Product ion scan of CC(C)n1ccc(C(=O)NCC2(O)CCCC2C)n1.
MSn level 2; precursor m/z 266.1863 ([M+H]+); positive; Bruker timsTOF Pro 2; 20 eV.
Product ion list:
137.0717 100
154.0986 83
166.0970 29
248.1762 20
95.0865 16
95.0250 8
